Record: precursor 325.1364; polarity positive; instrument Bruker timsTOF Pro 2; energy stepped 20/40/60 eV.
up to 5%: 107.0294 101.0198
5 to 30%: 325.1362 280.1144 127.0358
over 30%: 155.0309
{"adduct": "[M+H]+", "neutral_mass": "324.1285", "precursor_ion": "C16H19F2N2O3+", "fragments": "280.1144 C15H16F2NO2+; 155.0309 C8H5F2O+; 127.0358 C7H5F2+", "neutral_losses": "CH3NO (formamide (or NH3 + CO)) to 280.1144", "formula": "C16H18F2N2O3", "rdbe": "8", "groups": "amide, benzene ring, pyrrolidine, aryl fluoride", "smiles": "O=C(c1c(F)cc(C)cc1F)N1CC2COCCC2(C(N)=O)C1", "name": "(3aR,7aR)-2-(2,6-difluoro-4-methylbenzoyl)-octahydropyrano[3,4-c]pyrrole-7a-carboxamide"}
